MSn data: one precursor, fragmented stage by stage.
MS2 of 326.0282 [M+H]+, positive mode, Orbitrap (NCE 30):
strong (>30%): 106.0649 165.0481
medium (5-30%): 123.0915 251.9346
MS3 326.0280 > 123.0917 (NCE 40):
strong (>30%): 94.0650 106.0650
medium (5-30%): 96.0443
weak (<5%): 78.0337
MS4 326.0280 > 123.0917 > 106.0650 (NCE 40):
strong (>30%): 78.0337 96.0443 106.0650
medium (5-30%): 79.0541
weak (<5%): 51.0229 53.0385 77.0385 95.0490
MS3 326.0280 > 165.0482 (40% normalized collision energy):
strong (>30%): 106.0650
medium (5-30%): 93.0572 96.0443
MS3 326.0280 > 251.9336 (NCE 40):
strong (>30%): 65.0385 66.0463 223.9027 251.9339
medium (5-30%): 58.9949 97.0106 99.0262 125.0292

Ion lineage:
C14H14Cl2N3S+ -(C7H3Cl2NS)-> C7H11N2+ -(H3N)-> C7H8N+
C14H14Cl2N3S+ -(C6H5Cl2N)-> C8H9N2S+
formula: C14H13Cl2N3S
smiles: S=C(NCCc1ccccn1)Nc1ccc(Cl)c(Cl)c1
name: N-(3,4-dichlorophenyl)-N'-[2-(2-pyridinyl)ethyl]thiourea
